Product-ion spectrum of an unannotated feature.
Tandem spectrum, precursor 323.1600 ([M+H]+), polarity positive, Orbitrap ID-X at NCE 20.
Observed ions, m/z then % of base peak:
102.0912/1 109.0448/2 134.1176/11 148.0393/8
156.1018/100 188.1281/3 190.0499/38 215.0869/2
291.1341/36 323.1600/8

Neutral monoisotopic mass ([M+H]+): 323.1600 - 1.0073 = 322.1527 Da
Searched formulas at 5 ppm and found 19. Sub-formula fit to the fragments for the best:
C14H24F2N2O2S +0.2 ppm, 93%
C16H22N2O5 -0.5 ppm, 98%
C9H22N8O3S -2.6 ppm, 75%
C9H19FN8O4 +4.3 ppm, 77%
Discriminating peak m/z 188.1281: C16H22N2O5 explains as C9H18NO3+; C14H24F2N2O2S has no candidate.
Best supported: C16H22N2O5, mass error -0.5 ppm, RDBE 7.
Main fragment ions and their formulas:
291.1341 C15H19N2O4+, loss of methanol (CH4O)
190.0499 C10H8NO3+, loss of C6H15NO2
156.1018 C8H14NO2+, loss of C8H9NO3
148.0393 C8H6NO2+, loss of C8H17NO3
134.1176 C6H16NO2+, loss of C10H7NO3
Fragment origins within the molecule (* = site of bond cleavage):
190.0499 *C(=O)CCn1c(=O)oc2ccccc21
148.0393 *Cn1c(=O)oc2ccccc21
134.1176 *N(CCOC)CCOC
The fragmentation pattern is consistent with o1c(=O)n(CCC(=O)N(CCOC)CCOC)c2ccccc12, formula C16H22N2O5.
